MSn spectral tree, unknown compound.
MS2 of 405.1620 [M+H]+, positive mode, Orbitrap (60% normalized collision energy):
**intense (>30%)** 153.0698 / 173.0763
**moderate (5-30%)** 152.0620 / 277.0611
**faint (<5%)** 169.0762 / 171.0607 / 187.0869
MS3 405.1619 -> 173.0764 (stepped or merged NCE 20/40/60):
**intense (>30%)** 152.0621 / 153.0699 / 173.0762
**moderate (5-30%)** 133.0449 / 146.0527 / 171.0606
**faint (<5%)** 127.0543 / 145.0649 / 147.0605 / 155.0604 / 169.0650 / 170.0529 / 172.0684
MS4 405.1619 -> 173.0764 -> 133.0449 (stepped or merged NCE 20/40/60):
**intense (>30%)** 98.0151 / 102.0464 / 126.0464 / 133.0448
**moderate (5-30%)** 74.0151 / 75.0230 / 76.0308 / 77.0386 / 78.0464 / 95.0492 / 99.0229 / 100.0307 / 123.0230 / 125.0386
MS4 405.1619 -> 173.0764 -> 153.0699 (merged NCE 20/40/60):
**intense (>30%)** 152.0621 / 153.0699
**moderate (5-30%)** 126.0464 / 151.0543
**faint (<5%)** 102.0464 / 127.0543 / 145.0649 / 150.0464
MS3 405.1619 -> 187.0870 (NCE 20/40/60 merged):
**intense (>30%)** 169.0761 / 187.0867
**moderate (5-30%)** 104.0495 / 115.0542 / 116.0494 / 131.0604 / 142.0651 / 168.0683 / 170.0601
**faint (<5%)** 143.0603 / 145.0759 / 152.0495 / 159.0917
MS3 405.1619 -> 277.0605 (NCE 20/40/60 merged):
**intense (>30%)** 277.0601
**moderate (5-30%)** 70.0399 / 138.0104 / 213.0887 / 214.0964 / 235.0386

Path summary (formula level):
C24H22FN2O3+ -(C12H12N2O3)-> C12H10F+ -(C3H4)-> C9H6F+
C24H22FN2O3+ -(C12H12N2O3)-> C12H10F+ -(FH)-> C12H9+
C24H22FN2O3+ -(C13H11FO2)-> C11H11N2O+
1. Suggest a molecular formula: C24H21FN2O3
2. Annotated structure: CC(C(=O)Nc1cc(C#N)ccc1CCCC(=O)O)c1ccc(F)c2ccccc12
3. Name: ONO-AE3-208
